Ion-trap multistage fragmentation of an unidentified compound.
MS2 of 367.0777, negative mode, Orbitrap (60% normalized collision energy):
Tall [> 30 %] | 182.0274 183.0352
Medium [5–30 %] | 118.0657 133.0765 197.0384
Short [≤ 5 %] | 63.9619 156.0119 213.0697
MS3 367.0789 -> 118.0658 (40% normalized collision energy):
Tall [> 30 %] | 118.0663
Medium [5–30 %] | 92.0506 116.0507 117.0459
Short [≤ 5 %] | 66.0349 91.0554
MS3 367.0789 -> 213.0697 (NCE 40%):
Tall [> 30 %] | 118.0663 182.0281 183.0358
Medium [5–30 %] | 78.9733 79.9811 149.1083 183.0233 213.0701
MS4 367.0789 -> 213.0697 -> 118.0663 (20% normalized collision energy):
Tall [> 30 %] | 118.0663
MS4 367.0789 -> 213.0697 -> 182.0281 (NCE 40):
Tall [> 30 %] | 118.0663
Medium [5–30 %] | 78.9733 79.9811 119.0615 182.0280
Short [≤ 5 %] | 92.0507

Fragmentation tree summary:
C16H19N2O4S2- -(C7H6O2S)-> C9H13N2O2S- -(CH5N)-> C8H8NO2S-
- Determine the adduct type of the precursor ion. [M-H]-
- Which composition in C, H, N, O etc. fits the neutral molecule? C16H20N2O4S2
- What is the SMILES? Cc1sc(C(=O)O)cc1CN(C)C(C)c1ccc(S(N)(=O)=O)cc1
